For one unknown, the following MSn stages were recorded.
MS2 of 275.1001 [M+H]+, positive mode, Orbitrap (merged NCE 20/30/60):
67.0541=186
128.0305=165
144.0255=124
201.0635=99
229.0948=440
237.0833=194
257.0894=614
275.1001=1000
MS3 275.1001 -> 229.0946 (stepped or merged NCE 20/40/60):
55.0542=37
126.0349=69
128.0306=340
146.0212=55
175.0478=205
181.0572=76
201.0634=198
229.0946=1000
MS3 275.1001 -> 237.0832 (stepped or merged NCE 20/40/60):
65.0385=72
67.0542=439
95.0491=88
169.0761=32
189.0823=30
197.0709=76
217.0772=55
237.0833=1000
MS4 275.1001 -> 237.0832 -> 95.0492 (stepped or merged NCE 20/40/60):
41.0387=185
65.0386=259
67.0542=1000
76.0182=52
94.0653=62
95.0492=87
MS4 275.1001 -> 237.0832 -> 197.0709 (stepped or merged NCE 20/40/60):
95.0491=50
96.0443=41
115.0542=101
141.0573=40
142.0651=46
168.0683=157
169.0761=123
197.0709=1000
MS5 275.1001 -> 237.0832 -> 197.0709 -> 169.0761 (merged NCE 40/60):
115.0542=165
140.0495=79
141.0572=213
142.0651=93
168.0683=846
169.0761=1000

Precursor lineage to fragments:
C12H14F3N2O2+ -(CH2O2)-> C11H12F3N2+
C12H14F3N2O2+ -(FH3O)-> C12H11F2N2O+ -(C6H4F2N2)-> C6H7O+
C12H14F3N2O2+ -(FH3O)-> C12H11F2N2O+ -(F2H2)-> C12H9N2O+ -(CO)-> C11H9N2+
1. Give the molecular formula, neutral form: C12H13F3N2O2
2. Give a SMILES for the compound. O=C(O)C1CCCN(c2ncccc2C(F)(F)F)C1
3. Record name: 1-[3-(trifluoromethyl)pyridin-2-yl]piperidine-3-carboxylic acid
